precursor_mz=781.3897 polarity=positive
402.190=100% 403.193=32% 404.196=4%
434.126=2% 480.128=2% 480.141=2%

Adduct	[2M+Na]+
Formula	C21H25N5O2
Instrument	Bruker timsTOF Pro 2
Collision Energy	stepped 20/40/60 eV
Ccs	270.9
